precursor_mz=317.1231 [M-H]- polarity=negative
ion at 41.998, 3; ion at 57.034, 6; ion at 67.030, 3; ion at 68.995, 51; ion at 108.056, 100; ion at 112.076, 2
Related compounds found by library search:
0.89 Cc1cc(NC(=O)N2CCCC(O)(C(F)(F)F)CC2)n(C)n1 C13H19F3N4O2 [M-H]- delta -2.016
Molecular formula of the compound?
C13H17F3N4O2
Note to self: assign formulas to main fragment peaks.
108.056 C5H6N3-; 68.995 CF3-; 57.034 C3H5O-
Do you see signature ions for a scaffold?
41.998 = cyanate
Structure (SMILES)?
Cc1nccc(NC(=O)N2CCCC(O)(C(F)(F)F)CC2)n1
Instrument:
Orbitrap ID-X
CE:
NCE 60%
